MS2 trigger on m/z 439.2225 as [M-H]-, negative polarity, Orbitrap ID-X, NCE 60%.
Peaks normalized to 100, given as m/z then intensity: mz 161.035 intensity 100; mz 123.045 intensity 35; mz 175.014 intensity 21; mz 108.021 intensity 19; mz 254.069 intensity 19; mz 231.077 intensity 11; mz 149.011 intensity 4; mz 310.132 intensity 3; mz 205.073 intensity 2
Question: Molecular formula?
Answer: C25H32N2O5
Question: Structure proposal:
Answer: c1cc(OC)cc(OCC(=O)Nc2ccc3c(c2)N(CCC(C)C)C(=O)C(C)(C)CO3)c1
